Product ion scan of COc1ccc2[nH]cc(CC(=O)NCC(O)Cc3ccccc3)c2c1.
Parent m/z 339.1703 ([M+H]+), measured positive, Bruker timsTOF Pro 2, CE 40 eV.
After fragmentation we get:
160.076 100 C10H10NO+
117.070 19 C9H9+
91.055 18 C7H7+
145.053 12 C9H7NO+
134.097 4 C9H12N+
115.055 3 C9H7+
